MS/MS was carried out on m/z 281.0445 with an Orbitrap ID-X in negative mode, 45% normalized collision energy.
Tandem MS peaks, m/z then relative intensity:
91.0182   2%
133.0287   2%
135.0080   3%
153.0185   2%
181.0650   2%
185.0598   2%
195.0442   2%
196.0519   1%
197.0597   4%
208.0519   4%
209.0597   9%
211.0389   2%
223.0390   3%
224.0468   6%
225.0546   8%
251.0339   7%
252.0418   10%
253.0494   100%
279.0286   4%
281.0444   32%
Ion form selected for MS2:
[M-H]-
Determine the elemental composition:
C16H10O5
Proposed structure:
O=c1c(-c2ccc3c(c2)OCO3)coc2cc(O)ccc12
What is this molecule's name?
Pseudobaptigenin
